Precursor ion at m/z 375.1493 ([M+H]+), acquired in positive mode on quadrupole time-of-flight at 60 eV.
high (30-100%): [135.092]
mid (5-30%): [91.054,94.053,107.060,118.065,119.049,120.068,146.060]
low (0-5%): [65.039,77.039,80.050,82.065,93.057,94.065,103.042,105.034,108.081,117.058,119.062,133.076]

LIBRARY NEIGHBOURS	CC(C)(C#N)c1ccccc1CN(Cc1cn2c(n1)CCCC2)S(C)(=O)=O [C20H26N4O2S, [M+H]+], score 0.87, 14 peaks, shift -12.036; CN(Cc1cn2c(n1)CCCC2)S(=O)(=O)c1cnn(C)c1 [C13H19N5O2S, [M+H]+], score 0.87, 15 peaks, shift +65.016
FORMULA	C18H22N4O3S
FRAGMENTS	146.060 C9H8NO+; 135.092 C8H11N2+; 120.068 C7H8N2+; 107.060 C6H7N2+; 91.054 C7H7+
RDBE	10
SMILES	n1c(CN(Cc2ccc(OC)c(C#N)c2)S(C)(=O)=O)cn2c1CCCC2
